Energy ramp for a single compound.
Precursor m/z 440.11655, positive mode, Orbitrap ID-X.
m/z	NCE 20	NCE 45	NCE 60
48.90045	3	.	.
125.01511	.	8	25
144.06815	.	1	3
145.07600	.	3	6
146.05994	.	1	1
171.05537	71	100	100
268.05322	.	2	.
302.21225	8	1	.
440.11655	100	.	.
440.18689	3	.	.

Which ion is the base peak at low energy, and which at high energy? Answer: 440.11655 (C26H19ClN3O2+) and 171.05537 (C10H7N2O+), respectively.
1. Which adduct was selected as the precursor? [M+H]+
2. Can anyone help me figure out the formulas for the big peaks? 171.05537 C10H7N2O+, 125.01511 C7H6Cl+
3. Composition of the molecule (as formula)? C26H18ClN3O2
4. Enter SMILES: O=C(Nc1ccc2ncccc2c1)C(=O)c1cn(Cc2ccc(Cl)cc2)c2ccccc12
5. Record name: Entasobulin
